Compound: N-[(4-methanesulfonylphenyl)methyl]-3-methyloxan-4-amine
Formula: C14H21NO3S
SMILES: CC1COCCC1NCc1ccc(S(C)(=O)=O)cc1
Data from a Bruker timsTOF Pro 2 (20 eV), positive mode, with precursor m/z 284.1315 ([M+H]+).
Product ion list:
m/z 69.0706/4% "C5H9+", 81.0705/13% "C6H9+", 99.0808/87% "C6H11O+", 107.0496/13%, 169.0321/35% "C8H9O2S+", 186.0587/100% "C8H12NO2S+", 198.0591/5% "C9H12NO2S+", 284.1319/82% "C14H22NO3S+"
CCS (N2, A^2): 174.4
